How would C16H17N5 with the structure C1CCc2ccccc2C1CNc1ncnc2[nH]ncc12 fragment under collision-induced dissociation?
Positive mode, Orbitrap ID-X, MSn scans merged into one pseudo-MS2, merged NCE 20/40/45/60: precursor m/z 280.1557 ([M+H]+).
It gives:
    91.054,29
    105.070,18
    115.054,26
    117.070,50
    130.077,12
    136.062,31
    145.101,100
    280.156,96
